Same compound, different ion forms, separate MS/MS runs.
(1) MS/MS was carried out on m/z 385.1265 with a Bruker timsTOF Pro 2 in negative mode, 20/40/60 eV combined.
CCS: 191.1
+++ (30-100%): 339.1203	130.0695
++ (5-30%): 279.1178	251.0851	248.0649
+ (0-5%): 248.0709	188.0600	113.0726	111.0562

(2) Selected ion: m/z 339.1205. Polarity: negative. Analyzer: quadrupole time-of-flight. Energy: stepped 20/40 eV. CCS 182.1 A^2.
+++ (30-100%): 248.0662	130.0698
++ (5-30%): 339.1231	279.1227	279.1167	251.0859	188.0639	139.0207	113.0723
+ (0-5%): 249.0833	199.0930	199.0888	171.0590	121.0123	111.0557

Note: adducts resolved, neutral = 340.1283 from 385.1265 as [M+HCOO]-, 340.1278 from 339.1205 as [M-H]-.
Provide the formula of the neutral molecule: C16H24N2O2S2. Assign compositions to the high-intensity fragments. from the [M-H]- precursor, 279.1167 C14H19N2O2S-, 251.0859 C12H15N2O2S-, 248.0662 C9H16N2O2S2-, 130.0698 C6H12NS-, 113.0723 C5H9N2O-. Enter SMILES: N1(C(=O)NCCS(=O)Cc2ccccc2)CCSC(C)(C)C1.
